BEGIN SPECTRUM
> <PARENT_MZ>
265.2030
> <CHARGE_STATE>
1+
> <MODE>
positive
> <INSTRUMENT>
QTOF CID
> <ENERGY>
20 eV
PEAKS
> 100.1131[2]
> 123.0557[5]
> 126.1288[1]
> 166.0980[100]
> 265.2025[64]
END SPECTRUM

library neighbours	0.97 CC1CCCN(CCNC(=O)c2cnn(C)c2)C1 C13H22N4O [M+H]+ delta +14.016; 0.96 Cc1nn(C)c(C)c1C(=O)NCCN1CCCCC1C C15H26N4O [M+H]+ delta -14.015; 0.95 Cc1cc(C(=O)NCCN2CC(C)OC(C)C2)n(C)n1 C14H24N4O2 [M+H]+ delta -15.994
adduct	[M+H]+
formula	C14H24N4O
precursor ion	C14H25N4O+
fragments	166.0980 C8H12N3O+; 123.0557 C6H7N2O+
smiles	Cc1c(C(=O)NCCN2CCCCC2C)cnn1C
